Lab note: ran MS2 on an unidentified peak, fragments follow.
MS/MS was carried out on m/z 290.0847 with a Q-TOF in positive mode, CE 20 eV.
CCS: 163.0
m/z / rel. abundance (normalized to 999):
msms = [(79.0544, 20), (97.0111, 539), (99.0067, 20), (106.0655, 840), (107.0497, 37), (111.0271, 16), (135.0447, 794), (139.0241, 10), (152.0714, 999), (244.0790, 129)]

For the [M+H]+ case the neutral comes to 290.0847 - 1.0073 = 289.0774 Da.
Taking C15H15NO3S from the 39 candidates at 10 ppm (+0.6 ppm error, RDBE 9).
Main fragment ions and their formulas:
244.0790 C14H14NOS+, loss of formic acid (or H2O + CO) (CH2O2)
152.0714 C8H10NO2+, loss of C7H6OS
135.0447 C8H7O2+, loss of C7H9NOS
107.0497 C7H7O+, loss of C8H9NO2S
106.0655 C7H8N+, loss of C8H8O3S
97.0111 C5H5S+, loss of C10H11NO3
Matched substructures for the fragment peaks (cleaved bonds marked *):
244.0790 *C(NC(=O)CCc1cccs1)c1ccccc1
152.0714 *NC(C(=O)O)c1ccccc1
135.0447 *C(C(=O)O)c1ccccc1
106.0655 *NC(*)c1ccccc1
Match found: C15H15NO3S / c1csc(CCC(=O)NC(C(=O)O)c2ccccc2)c1
